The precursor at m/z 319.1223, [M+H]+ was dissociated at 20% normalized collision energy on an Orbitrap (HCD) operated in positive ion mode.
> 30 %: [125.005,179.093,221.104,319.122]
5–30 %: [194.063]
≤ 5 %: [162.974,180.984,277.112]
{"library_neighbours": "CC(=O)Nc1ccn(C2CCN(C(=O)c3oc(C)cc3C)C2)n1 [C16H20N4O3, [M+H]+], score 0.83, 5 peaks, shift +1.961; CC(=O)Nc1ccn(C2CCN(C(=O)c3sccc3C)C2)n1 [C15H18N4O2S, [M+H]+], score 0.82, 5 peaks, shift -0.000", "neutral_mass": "318.1150", "formula": "C15H18N4O2S", "smiles": "CC(=O)Nc1cnn(C2CCN(C(=O)c3cc(C)cs3)C2)c1"}
